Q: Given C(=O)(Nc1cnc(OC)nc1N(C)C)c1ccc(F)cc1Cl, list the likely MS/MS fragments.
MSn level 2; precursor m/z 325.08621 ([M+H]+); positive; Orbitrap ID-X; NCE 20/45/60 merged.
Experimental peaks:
#Mass|Rel. Int.|assignment
85.07572|23.9|
91.05391|5.7|
125.08186|3.2|C5H9N4+
153.07686|16.1|C6H9N4O+
156.98488|55.1|C7H3ClFO+
310.06326|5.0|C13H12ClFN4O2+
325.08636|100.0|C14H15ClFN4O2+
